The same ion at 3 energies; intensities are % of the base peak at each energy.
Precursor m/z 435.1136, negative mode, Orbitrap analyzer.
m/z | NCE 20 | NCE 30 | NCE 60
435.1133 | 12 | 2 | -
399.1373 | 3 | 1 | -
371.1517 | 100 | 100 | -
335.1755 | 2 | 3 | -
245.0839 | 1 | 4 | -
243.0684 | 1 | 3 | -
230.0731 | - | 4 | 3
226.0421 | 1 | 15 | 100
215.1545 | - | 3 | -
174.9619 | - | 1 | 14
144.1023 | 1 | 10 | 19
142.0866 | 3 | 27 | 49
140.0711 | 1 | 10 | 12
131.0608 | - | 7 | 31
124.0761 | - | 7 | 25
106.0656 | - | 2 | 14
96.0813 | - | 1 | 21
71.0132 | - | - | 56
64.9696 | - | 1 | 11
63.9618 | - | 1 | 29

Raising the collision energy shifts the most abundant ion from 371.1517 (C21H24ClN2O2-) to 226.0421 (C14H9ClN-).
ADDUCT	[M-H]-
FRAGMENTS	371.1517 C21H24ClN2O2-; 226.0421 C14H9ClN-; 174.9619 C6H4ClO2S-; 144.1023 C7H14NO2-; 142.0866 C7H12NO2-; 131.0608 C8H7N2-; 124.0761 C7H10NO-; 106.0656 C7H8N-
FORMULA	C21H25ClN2O4S
SMILES	O=S1(=O)c2cc(Cl)ccc2C(NCCCCCCC(=O)O)c2ccccc2N1C
NAME	Tianeptine
